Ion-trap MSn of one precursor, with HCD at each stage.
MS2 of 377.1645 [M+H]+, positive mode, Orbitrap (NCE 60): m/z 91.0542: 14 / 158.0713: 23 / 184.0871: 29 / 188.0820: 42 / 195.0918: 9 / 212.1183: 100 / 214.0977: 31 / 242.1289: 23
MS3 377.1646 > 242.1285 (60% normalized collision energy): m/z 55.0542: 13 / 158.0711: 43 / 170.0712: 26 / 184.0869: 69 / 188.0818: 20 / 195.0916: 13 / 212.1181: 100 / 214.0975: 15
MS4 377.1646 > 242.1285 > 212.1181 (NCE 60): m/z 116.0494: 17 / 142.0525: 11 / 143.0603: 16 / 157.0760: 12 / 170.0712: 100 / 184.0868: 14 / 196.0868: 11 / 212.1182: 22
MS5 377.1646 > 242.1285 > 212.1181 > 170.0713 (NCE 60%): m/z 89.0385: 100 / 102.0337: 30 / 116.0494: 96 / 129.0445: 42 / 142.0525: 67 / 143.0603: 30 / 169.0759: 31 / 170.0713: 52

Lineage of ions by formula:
C18H25N4O3S+ -(C4H9NO2S)-> C14H16N3O+ -(CH2O)-> C13H14N3+ -(C3H6)-> C10H8N3+
formula: C18H24N4O3S
smiles: CN(C1CCCN(c2nc3c(cc2C#N)COCC3)C1)S(=O)(=O)C1CC1
